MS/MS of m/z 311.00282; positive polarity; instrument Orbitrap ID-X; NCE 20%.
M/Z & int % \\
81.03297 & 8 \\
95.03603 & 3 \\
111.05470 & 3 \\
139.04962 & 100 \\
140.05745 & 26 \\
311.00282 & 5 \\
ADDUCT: [M+H]+
NEUTRAL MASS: 309.9953
PRECURSOR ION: C12H12BrN2O3+
FRAGMENTS: 140.05745 C6H8N2O2+; 139.04962 C6H7N2O2+; 111.05470 C5H7N2O+; 95.03603 C5H5NO+; 81.03297 C5H5O+
FORMULA: C12H11BrN2O3
RDBE: 8
GROUPS: amide, benzene ring, furan, aryl bromide
SMILES: NNC(=O)c1ccc(COc2ccccc2Br)o1
